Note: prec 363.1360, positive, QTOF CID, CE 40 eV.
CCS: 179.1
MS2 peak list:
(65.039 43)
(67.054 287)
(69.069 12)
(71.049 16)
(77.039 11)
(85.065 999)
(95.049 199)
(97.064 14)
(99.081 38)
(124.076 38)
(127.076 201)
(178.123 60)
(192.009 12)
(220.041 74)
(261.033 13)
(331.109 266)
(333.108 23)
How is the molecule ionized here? [M+H]+
Empirical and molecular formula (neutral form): C16H21F3N2O2S
Key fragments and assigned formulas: 331.109 C15H18F3N2OS+; 85.065 C5H9O+; 67.054 C5H7+
Characteristic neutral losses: CH4O (methanol) to 331.109
Give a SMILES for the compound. COCCC1(C(=O)N2CCC(c3nc(C(F)(F)F)cs3)CC2)CC1
